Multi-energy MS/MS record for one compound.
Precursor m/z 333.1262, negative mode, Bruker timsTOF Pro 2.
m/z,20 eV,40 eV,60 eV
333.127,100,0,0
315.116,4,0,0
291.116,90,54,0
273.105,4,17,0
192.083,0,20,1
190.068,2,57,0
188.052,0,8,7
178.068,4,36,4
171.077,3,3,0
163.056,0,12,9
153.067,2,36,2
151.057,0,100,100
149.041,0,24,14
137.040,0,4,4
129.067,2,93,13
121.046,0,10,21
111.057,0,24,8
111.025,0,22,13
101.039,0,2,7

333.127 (C17H18FN2O4-) is most intense at low collision energy but is overtaken by 151.057 (C9H8FO-) at high collision energy.
ADDUCT	[M-H]-
FRAGMENTS	291.116 C15H16FN2O3-, 273.105 C15H14FN2O2-, 192.083 C11H11FNO-, 190.068 C11H9FNO-, 178.068 C10H9FNO-, 163.056 C10H8FO-, 153.067 C7H9N2O2-, 151.057 C9H8FO-
FORMULA	C17H19FN2O4
SMILES	O=C(C)N1CC(O)CC1C(=O)NCc1oc2ccc(F)cc2c1C
